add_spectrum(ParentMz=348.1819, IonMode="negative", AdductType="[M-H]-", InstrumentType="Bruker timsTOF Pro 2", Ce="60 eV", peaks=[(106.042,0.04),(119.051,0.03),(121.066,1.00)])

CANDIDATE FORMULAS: C19H27NO5 (+0.7 ppm), C16H28FNO6 (-2.5 ppm), C14H27F4NO4 (+4.5 ppm); 31 CHNOPSFCl formulas within 10 ppm
FORMULA: C19H27NO5
SMILES: Cc1cccc(OCCC(=O)NCC(C(=O)O)C2CCOCC2)c1C
NAME: 3-[3-(2,3-dimethylphenoxy)propanamido]-2-(oxan-4-yl)propanoic acid
